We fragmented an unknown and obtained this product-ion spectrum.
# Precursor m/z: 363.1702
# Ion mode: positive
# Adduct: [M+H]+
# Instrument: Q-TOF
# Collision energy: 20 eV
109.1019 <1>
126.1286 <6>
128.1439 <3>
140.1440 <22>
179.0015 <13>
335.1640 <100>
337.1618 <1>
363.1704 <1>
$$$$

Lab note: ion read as [M+H]+, so M = 363.1702 - 1.0073 = 362.1629 Da.
Elemental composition C17H23ClN6O (+2.0 ppm, RDBE 9), picked from 77 formulas within 10 ppm.
Fragment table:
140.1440 C9H18N+, loss of C8H6ClN5O
126.1286 C8H16N+, loss of C9H8ClN5O
Structure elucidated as CN1CCCC(C)(C)C1CNC(=O)c1ccc(-n2cnnn2)cc1Cl; its formula is C17H23ClN6O.
